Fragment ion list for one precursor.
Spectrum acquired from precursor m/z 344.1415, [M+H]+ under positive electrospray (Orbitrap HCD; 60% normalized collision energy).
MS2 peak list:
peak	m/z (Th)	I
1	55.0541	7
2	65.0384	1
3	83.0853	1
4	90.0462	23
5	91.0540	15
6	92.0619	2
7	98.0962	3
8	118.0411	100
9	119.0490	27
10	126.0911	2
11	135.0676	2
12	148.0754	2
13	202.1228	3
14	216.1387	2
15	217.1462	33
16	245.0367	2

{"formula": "C20H22ClNO2", "smiles": "CC1CCCCN1C(=O)c1cccc(COc2ccccc2Cl)c1"}
